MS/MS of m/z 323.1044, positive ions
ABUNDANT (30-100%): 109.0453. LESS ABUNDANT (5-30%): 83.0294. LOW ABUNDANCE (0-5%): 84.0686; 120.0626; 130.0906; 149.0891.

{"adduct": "[M+H]+", "neutral_mass": "322.0963", "formula": "C13H17F3N2O2S", "smiles": "O=S(=O)(Cc1cccc(F)c1)N1CCN(CC(F)F)CC1", "instrument": "Bruker timsTOF Pro 2", "collision_energy": "40 eV", "ccs": "168.2"}
